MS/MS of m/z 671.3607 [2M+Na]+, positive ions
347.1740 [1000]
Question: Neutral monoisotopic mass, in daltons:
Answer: 324.1849
Question: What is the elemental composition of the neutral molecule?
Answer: C17H25FN2O3
Question: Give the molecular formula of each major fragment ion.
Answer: 347.1740 C17H25FN2NaO3+
Question: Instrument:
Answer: Bruker timsTOF Pro 2
Question: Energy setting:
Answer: 20/40/60 eV combined
Question: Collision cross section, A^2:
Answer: 266.8
